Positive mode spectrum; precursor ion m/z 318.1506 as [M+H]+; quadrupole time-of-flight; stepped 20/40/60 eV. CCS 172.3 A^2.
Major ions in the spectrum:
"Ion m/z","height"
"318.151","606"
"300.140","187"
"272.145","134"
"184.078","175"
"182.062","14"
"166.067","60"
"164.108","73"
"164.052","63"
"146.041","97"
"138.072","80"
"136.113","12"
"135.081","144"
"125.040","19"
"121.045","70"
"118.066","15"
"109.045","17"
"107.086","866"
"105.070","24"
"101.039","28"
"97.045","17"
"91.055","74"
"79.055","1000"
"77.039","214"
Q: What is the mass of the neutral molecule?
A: 317.1427
Q: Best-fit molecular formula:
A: C18H20FNO3
Q: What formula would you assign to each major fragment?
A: 300.140 C18H19FNO2+; 272.145 C17H19FNO+; 184.078 C9H11FNO2+; 135.081 C9H11O+; 107.086 C8H11+
Q: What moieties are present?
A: carboxylic acid; amide; benzene ring; aryl fluoride
Q: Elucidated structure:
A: c1cc(C(CNC(=O)C2CC3C=CC2CC3)C(=O)O)ccc1F
